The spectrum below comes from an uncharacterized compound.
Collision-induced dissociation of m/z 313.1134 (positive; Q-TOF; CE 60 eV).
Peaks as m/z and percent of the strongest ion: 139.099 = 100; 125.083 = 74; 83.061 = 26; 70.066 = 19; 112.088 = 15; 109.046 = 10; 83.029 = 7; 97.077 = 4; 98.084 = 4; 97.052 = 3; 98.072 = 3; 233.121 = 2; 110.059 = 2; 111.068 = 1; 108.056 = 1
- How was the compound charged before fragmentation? [M+H]+
- Enter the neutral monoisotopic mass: 312.1056
- The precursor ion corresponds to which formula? C13H18FN4O2S+
- Identify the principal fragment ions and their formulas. 112.088 C5H10N3+; 109.046 C7H6F+
- Suggest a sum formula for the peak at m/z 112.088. C5H10N3+
- Which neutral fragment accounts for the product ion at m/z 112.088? C8H8FNO2S
- Notable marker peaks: 109.046 = fluorobenzyl
- What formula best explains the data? C13H17FN4O2S
- Anyone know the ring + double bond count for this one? 7
- Structural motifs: aniline nitrogen, sulfonamide, benzene ring, aryl fluoride
- State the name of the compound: 3-fluoro-4-methyl-N-[1-methyl-3-(propan-2-yl)-1H-1,2,4-triazol-5-yl]benzene-1-sulfonamide
- Structure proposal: Cc1ccc(S(=O)(=O)Nc2nc(C(C)C)nn2C)cc1F
